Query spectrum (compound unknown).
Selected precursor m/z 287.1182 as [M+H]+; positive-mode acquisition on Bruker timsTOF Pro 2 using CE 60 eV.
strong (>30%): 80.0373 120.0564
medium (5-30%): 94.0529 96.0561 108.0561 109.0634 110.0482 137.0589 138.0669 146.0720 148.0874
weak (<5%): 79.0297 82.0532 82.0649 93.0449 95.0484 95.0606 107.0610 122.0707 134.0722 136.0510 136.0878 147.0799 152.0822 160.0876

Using [M+H]+, the arithmetic 287.1182 - 1.0073 gives 286.1109 Da for M.
Within 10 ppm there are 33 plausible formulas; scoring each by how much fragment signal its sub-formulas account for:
C11H16ClFN6 +0.1 ppm, 100%
C9H12F2N8O +2.5 ppm, 100%
C16H15FN2O2 -2.9 ppm, 100%
C11H18N4O3S +3.4 ppm, 100%
C9H15FN8S -5.3 ppm, 100%
Fragment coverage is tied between C11H18N4O3S and C11H16ClFN6; the assignment is C11H18N4O3S (+3.4 ppm, RDBE 5).
Interpretation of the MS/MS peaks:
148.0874 C8H10N3+, loss of C3H9NO3S
146.0720 C8H8N3+, loss of C3H11NO3S
138.0669 C6H8N3O+, loss of C5H11NO2S
120.0564 C6H6N3+, loss of C5H13NO3S
108.0561 C5H6N3+, loss of C6H13NO3S
96.0561 C4H6N3+, loss of C7H13NO3S
80.0373 C4H4N2+, loss of C7H15N2O3S
Q: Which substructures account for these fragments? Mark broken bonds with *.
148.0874 *C1CC(*)N(c2ccncn2)C1
146.0720 *C1CC(*)N(c2ccncn2)C1
108.0561 *CN(*)c1ccncn1
96.0561 *N(*)c1ccncn1
The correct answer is N-{[(2R,4R)-4-methoxy-1-(pyrimidin-4-yl)pyrrolidin-2-yl]methyl}methanesulfonamide, C11H18N4O3S, SMILES COC1CC(CNS(C)(=O)=O)N(c2ccncn2)C1.
